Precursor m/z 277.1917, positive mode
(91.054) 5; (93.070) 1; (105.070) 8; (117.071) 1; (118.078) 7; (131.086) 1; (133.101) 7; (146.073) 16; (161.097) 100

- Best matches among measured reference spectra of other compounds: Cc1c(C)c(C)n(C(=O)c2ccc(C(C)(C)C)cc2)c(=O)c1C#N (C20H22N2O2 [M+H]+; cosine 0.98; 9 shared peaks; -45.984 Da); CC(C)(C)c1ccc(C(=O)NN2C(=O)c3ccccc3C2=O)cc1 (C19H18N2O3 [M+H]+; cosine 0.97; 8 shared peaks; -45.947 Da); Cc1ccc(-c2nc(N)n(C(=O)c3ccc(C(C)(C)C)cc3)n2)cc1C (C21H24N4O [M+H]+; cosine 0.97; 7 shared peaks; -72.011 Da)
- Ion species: [M+H]+
- Composition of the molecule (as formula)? C16H24N2O2
- Functional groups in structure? amide, benzene ring
- Can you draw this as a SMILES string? CCCNC(=O)CNC(=O)c1ccc(C(C)(C)C)cc1
- Instrument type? Bruker timsTOF Pro 2
- CE: 40 eV
- CCS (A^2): 176.6
